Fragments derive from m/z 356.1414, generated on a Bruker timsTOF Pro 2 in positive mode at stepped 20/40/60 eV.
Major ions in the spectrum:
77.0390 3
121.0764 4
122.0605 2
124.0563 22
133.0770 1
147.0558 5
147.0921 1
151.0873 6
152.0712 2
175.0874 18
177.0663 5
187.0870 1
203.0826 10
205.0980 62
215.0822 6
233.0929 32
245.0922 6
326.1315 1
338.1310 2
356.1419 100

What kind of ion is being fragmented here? [M+H]+
Which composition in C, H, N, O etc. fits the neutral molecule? C19H18FN3O3
Functional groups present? amide, lactam, benzene ring, pyridine, aryl fluoride
Structure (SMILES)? N(C(=O)C1CC(=O)N(c2ccccc2F)C1)c1cnc2c(c1)COCC2
